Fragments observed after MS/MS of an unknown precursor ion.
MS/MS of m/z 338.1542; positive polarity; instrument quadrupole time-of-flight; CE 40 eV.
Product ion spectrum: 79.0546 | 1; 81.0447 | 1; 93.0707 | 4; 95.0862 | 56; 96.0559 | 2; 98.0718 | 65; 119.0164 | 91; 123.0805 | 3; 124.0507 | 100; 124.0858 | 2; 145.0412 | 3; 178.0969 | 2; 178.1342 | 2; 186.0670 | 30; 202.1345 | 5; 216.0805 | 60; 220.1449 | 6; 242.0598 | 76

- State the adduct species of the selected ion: [M+H]+
- Which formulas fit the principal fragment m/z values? 242.0598 C9H12N3O3S+, 220.1449 C12H18N3O+, 202.1345 C12H16N3+, 186.0670 C10H8N3O+, 124.0507 C5H6N3O+, 119.0164 C4H7O2S+, 98.0718 C4H8N3+, 95.0862 C7H11+
- Identify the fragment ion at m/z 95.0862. C7H11+
- what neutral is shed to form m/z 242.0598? C7H12
- Molecular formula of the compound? C16H23N3O3S
- 2D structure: Cc1cc(NC(=O)CC2=CCCCC2)n(C2CCS(=O)(=O)C2)n1
